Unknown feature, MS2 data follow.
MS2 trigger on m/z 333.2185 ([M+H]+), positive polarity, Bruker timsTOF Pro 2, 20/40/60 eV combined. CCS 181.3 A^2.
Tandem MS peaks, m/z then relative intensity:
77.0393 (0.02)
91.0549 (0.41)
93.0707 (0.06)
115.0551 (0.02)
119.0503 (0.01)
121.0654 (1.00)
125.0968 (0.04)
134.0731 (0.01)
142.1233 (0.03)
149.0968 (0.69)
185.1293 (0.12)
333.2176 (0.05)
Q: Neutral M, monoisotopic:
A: 332.2100
Q: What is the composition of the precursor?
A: C19H29N2O3+
Q: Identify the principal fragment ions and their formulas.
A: 149.0968 C10H13O+; 121.0654 C8H9O+; 91.0549 C7H7+
Q: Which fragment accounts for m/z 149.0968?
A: C10H13O+
Q: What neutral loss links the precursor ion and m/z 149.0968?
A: C9H16N2O2
Q: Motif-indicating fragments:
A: 91.0549 = benzyl/tropylium; 77.0393 = phenyl
Q: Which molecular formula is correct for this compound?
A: C19H28N2O3
Q: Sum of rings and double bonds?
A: 7
Q: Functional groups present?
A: methoxy; urea; benzene ring
Q: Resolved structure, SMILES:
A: CCC(NC(=O)NC1C2CCOC2C1(C)C)c1ccccc1OC
